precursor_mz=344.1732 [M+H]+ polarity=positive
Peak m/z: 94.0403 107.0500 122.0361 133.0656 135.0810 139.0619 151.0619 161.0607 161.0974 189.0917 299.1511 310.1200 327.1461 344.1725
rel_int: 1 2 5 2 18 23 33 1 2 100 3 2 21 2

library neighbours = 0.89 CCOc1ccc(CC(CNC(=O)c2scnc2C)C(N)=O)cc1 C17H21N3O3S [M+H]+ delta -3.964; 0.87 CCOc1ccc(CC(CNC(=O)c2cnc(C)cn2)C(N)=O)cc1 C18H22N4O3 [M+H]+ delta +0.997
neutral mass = 343.1644
formula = C17H21N5O3
precursor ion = C17H22N5O3+
fragments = 189.0917 C12H13O2+, 151.0619 C6H7N4O+, 139.0619 C5H7N4O+
diagnostic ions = 107.0500 = hydroxybenzyl
smiles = CCOc1ccc(CC(CNC(=O)c2nccnc2N)C(N)=O)cc1
name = 3-[(3-aminopyrazin-2-yl)formamido]-2-[(4-ethoxyphenyl)methyl]propanamide
instrument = Bruker timsTOF Pro 2
collision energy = 20 eV
